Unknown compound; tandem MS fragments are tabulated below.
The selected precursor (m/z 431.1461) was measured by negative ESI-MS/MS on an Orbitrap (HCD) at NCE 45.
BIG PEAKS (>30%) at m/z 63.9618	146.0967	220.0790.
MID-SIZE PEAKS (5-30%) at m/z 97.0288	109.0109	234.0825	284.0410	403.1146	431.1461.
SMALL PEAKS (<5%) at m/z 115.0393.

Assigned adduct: [M-H]-. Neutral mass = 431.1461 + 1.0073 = 432.1534 Da.
Note: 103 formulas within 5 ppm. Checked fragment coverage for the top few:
C19H26F2N2O5S +0.8 ppm, 92%
C14H24N8O6S -1.3 ppm, 95%
C22H28N2O3S2 -1.8 ppm, 100%
Chosen: C22H28N2O3S2. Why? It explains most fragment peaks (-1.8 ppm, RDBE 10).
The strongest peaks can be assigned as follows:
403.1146 C20H23N2O3S2-, loss of ethylene (C2H4)
284.0410 C12H14NO3S2-, loss of C10H13N
220.0790 C12H14NOS-, loss of C10H13NO2S
146.0967 C10H12N-, loss of C12H15NO3S2
63.9618 O2S-, loss of C22H27N2OS
Assigned: 5-CYCLOBUTANECARBONYL-N-[1-(4-ETHYLPHENYL)ETHYL]-4H,5H,6H,7H-THIENO[3,2-C]PYRIDINE-2-SULFONAMIDE / C22H28N2O3S2 / CCc1ccc(C(C)NS(=O)(=O)c2cc3c(s2)CCN(C(=O)C2CCC2)C3)cc1
